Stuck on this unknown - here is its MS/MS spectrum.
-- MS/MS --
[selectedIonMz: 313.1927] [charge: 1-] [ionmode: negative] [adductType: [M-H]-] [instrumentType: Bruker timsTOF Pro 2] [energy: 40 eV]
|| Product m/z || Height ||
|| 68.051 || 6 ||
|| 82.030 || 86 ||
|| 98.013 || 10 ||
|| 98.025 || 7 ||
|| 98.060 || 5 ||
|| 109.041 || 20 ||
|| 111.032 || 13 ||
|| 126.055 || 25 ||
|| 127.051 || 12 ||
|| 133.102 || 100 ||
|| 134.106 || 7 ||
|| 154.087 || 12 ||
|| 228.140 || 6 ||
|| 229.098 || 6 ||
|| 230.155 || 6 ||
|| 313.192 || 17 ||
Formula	C19H26N2O2
Smiles	CC(C)Cc1ccc(C(NC(=O)C2CCC(=O)N2)C2CC2)cc1
